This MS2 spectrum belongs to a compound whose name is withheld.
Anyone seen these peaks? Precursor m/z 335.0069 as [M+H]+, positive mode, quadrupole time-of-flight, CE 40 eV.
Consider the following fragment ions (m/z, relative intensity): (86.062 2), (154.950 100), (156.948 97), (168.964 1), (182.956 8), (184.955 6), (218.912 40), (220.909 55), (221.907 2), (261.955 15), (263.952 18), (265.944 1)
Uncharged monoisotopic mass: 333.9987
Formula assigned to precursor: C11H16BrN2O3S+
Fragment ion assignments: 261.955 C8H9BrNO2S+; 218.912 C6H4BrO2S+; 154.950 C6H4Br+
Interpret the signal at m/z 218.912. C6H4BrO2S+
If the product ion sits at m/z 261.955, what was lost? C3H7NO
Which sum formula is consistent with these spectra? C11H15BrN2O3S
In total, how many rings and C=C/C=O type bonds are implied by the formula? 5
Structural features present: amide; sulfonamide; benzene ring; aryl bromide
Write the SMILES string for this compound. CNC(=O)CCN(C)S(=O)(=O)c1cccc(Br)c1
